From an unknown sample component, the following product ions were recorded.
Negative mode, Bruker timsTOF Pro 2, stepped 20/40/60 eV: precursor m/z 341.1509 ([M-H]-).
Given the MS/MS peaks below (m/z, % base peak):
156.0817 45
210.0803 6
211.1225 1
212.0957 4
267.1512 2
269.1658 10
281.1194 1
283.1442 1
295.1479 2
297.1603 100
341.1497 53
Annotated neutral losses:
CO2 (carbon dioxide) to 297.1603
So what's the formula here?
C19H22N2O4
SMILES:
C(C(=O)O)N(C(=O)c1cc2cc(C)ccc2nc1C)C1CCOCC1
Title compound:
2-[1-(2,6-dimethylquinolin-3-yl)-N-(oxan-4-yl)formamido]acetic acid
